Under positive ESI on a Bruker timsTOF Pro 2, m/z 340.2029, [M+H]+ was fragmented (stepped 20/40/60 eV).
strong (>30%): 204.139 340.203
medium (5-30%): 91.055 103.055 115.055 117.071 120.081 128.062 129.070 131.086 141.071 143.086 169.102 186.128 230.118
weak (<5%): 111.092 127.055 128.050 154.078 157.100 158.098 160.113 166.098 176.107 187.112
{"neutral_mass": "339.1947", "formula": "C20H25N3O2", "rdbe": "10", "smiles": "N#CC1(CNC(=O)N2CC(c3ccccc3)C3COCCC32)CCC1"}
